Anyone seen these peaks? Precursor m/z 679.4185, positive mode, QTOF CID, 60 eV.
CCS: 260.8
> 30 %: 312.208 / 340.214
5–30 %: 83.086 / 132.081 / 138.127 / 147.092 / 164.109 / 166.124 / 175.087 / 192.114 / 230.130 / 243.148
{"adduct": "[2M+H]+", "formula": "C19H25N5O", "precursor_ion": "C38H51N10O2+", "groups": "amide, pyridine, pyrrolidine", "smiles": "Cc1c(C(=O)N2CCCC2c2cccnc2)nnn1CC1CCCC1"}
